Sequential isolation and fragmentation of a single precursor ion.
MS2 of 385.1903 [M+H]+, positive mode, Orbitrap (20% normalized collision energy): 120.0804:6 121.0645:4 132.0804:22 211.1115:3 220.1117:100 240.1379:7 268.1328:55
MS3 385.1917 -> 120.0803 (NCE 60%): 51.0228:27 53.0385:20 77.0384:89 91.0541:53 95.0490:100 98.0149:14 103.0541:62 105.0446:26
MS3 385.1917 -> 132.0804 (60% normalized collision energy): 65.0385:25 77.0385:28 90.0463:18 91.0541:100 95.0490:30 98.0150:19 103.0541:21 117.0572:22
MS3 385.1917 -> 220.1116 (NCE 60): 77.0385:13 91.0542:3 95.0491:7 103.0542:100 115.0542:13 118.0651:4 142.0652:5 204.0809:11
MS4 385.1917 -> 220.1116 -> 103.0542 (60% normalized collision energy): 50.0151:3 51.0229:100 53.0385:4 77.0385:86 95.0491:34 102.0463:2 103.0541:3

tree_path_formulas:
C25H25N2O2+ -(C17H15NO2)-> C8H10N+
C25H25N2O2+ -(C16H15NO2)-> C9H10N+
C25H25N2O2+ -(C9H11NO2)-> C16H14N+ -(C8H7N)-> C8H7+
FORMULA	C25H24N2O2
SMILES	Cc1ccc(OCC(=O)NCC(c2ccccc2)c2c[nH]c3ccccc23)cc1
